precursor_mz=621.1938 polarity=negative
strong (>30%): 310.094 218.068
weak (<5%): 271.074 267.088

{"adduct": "[2M-H]-", "neutral_mass": "311.1018", "formula": "C15H13N5O3", "class": "Organoheterocyclic compounds > Azoles", "groups": "phenol, benzene ring, imidazole, pyrimidine", "smiles": "O=c1[nH]c(=O)n(C)c2nc3n(-c4cccc(O)c4)c(C)cn3c12", "name": "8-(3-hydroxyphenyl)-1,7-dimethyl-1H,2H,3H,4H,8H-imidazo[1,2-g]purine-2,4-dione", "instrument": "Bruker timsTOF Pro 2", "collision_energy": "60 eV", "ccs": "236.8"}
